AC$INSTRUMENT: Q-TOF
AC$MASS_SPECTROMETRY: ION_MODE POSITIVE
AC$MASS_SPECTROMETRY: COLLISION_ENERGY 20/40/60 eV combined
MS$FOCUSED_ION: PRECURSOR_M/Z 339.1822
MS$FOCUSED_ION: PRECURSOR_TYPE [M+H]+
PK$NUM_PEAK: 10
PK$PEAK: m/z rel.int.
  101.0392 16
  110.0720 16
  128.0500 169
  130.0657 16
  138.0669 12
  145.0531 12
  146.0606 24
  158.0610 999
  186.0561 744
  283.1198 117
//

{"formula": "C19H22N4O2", "smiles": "Cc1cc(NC(=O)COc2cccc3cccnc23)n(C(C)(C)C)n1"}
